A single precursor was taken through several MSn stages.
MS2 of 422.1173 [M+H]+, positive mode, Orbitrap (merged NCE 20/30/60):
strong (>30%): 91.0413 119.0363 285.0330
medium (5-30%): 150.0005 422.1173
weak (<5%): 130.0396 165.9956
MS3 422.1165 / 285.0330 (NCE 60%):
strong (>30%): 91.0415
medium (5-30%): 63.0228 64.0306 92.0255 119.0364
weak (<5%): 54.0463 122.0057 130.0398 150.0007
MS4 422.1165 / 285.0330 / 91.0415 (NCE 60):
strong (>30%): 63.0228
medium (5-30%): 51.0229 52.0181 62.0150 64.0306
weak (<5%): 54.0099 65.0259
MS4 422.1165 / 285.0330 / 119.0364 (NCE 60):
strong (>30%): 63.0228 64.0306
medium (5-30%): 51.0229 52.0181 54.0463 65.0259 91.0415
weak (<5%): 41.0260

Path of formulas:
C22H20N3O4S+, minus C8H11NO gives C14H9N2O3S+, minus C8H4NO3S gives C6H5N+
C22H20N3O4S+, minus C8H11NO gives C14H9N2O3S+, minus C7H4NO2S gives C7H5NO+
formula	C22H19N3O4S
smiles	CCOc1ccccc1NC(=O)c1cccc(NS(=O)(=O)c2ccc(C#N)cc2)c1
